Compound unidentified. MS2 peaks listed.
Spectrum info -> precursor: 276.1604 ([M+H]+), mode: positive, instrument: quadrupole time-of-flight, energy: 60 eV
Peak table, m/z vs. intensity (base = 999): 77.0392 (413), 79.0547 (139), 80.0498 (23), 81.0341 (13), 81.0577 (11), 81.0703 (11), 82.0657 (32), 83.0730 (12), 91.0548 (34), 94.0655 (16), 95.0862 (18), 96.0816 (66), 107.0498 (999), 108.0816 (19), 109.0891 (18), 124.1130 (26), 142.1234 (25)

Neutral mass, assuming [M+H]+: 276.1604 - 1.0073 = 275.1531 Da.
11 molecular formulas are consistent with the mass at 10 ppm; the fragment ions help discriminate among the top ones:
C9H21N7OS +1.1 ppm, 100%
C16H21NO3 +3.6 ppm, 100%
C14H18FN5 -5.5 ppm, 100%
Although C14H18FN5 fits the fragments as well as C16H21NO3 does, the formula is C16H21NO3 (+3.6 ppm, RDBE 7).
How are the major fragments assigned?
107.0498 C7H7O+, loss of C9H15NO2
96.0816 C6H10N+, loss of C10H12O3
91.0548 C7H7+, loss of C9H15NO3; benzyl/tropylium
82.0657 C5H8N+, loss of C11H14O3
79.0547 C6H7+, loss of C10H15NO3
77.0392 C6H5+, loss of C10H17NO3; phenyl
Bond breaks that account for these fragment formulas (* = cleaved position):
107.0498 *Cc1cccc(O)c1
91.0548 *Cc1cccc(*)c1
79.0547 *c1cccc(*)c1
77.0392 *c1cccc(*)c1
Thus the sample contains 2-(3-hydroxyphenyl)-1-{7-oxa-2-azaspiro[4.5]decan-2-yl}ethan-1-one (C16H21NO3), drawn as O=C(Cc1cccc(O)c1)N1CCC2(CCCOC2)C1.
